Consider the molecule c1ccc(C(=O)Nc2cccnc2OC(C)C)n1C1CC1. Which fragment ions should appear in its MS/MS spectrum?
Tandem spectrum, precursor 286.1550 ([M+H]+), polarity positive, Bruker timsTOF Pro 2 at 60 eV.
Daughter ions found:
No.,Product m/z,height
1,77.0384,0.57
2,78.0333,0.14
3,79.0539,0.70
4,80.0491,0.08
5,91.0279,0.05
6,92.0470,0.03
7,94.0280,0.09
8,98.0846,0.02
9,104.0523,0.03
10,106.0653,1.00
11,116.0497,0.03
12,119.0740,0.03
13,137.0370,0.02
